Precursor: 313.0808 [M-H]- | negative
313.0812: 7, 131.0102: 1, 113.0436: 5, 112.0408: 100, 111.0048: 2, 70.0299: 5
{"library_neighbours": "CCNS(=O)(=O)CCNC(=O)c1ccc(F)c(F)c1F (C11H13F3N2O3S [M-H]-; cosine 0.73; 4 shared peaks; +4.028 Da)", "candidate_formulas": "C14H13F3N2O3 (+0.8 ppm), C12H18N4O2S2 (+3.1 ppm), C12H18F3O4P (-4.5 ppm), C13H19N2O3PS (+8.5 ppm); 64 CHNOPSFCl formulas within 10 ppm", "formula": "C14H13F3N2O3", "fragments": "112.0408 C5H6NO2-, 70.0299 C3H4NO-", "smiles": "O=C(NCCN1C(=O)CCCC1=O)c1cc(F)c(F)c(F)c1", "instrument": "Bruker timsTOF Pro 2", "collision_energy": "20/40/60 eV combined", "ccs": "162.5"}
